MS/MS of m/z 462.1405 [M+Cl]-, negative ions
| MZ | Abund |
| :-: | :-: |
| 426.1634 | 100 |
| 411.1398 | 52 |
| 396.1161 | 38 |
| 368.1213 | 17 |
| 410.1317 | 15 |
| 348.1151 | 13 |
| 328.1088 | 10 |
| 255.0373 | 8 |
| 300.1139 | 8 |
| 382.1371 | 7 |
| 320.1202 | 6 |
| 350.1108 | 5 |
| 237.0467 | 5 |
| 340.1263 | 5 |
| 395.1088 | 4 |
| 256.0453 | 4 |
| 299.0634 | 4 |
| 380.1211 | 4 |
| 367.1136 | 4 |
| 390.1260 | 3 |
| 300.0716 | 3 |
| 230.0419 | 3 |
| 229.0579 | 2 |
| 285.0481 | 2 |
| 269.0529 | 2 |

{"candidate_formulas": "C12H28F3N5O6S (-0.3 ppm), C23H23F2N3O3 (+0.8 ppm), C14H26FN5O9 (-0.8 ppm), C16H20F3N9O2 (+4.4 ppm); 75 CHNOPSFCl formulas within 5 ppm", "formula": "C23H23F2N3O3", "fragments": "426.1634 C23H22F2N3O3-; 411.1398 C22H19F2N3O3-; 396.1161 C21H16F2N3O3-", "neutral_losses": "ClH (hydrogen chloride) to 426.1634", "name": "N-(3,4-DIFLUOROPHENYL)-6,7-DIMETHOXY-2-(PIPERIDINE-1-CARBONYL)QUINOLIN-4-AMINE", "smiles": "COc1cc2c(Nc3ccc(F)c(F)c3)cc(C(=O)N3CCCCC3)nc2cc1OC", "instrument": "Orbitrap ID-X, MSn scans merged into one pseudo-MS2", "collision_energy": "merged NCE 15/20/40/60"}
